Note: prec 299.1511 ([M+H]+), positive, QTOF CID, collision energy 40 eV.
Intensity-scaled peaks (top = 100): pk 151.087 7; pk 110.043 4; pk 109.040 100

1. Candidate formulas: C16H18N4O2 (+2.8 ppm), C11H19ClN8 (+5.7 ppm), C11H24FN2O4P (-6.5 ppm), C14H28Cl2O2 (-9.4 ppm); 28 CHNOPSFCl formulas within 10 ppm
2. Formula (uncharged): C16H18N4O2
3. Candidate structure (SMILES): COc1ccccc1-c1noc(-c2cnn(C(C)C)c2C)n1
